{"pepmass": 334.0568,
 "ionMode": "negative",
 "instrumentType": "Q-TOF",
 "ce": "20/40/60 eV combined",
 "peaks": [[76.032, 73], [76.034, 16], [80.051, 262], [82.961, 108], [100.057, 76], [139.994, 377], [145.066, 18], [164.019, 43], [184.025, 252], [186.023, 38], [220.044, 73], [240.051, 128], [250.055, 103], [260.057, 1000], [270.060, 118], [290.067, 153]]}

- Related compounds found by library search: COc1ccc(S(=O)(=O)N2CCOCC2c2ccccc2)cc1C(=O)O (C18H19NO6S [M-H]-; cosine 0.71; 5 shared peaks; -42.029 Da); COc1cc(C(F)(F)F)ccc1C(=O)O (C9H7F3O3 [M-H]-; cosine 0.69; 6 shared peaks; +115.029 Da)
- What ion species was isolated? [M-H]-
- Assigned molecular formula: C13H15F2NO5S
- Interpreted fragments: 290.067 C12H14F2NO3S-, 270.060 C12H13FNO3S-, 220.044 C11H10NO2S-, 164.019 C5H7FNO2S-, 139.994 C6H4O2S-, 100.057 C5H7FN-, 80.051 C5H6N-, 76.032 C6H4-
- Which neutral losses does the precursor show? CO2 (carbon dioxide) to 290.067
- Compound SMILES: COc1ccc(S(=O)(=O)NC2(C)CC(F)(F)C2)cc1C(=O)O
- Identify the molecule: 5-[(3,3-difluoro-1-methylcyclobutyl)sulfamoyl]-2-methoxybenzoic acid
